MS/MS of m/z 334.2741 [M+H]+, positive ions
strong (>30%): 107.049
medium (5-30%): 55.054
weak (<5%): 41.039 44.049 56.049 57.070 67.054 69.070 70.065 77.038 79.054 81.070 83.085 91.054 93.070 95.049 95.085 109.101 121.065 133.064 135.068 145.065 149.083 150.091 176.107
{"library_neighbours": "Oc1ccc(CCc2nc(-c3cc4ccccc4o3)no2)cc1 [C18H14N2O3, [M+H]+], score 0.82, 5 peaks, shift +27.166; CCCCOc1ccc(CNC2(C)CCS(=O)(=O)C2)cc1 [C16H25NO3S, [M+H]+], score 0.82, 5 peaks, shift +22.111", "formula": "C21H35NO2", "fragments": "121.065 C8H9O+, 107.049 C7H7O+, 55.054 C4H7+", "class": "Phenethylamines", "np_class": "Alkaloids / Peptide alkaloids", "smiles": "CCC(C)CC(C)C=CCCC(O)C(Cc1ccc(O)cc1)NC", "name": "4-[(E)-3-Hydroxy-8,10-dimethyl-2-(methylamino)dodec-6-enyl]phenol", "instrument": "Orbitrap ID-X", "collision_energy": "NCE 60%"}
